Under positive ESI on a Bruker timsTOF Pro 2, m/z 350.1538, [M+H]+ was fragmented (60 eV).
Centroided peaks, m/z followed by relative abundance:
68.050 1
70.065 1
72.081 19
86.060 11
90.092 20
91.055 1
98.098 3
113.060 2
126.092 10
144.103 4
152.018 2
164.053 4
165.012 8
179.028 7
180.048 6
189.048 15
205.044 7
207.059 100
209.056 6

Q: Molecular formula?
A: C17H23N3O3S
Q: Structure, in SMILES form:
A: CC(CO)N(C)C(=O)CCn1cnc2sc3c(c2c1=O)CCCC3
